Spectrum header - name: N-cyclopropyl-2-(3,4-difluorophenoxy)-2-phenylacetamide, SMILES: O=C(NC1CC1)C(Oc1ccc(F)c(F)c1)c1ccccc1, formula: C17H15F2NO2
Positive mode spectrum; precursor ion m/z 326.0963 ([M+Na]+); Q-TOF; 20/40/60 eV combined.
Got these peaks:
mz_array = np.array([197.081,326.096,112.075,132.082,133.044,112.112,79.055,117.060])
intensity_array = np.array([100,29,8,5,5,4,2,2])
ion = ["C11H12NNaO+","C17H15F2NNaO2+","","","","","",""]
Ion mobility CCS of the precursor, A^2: 182.0
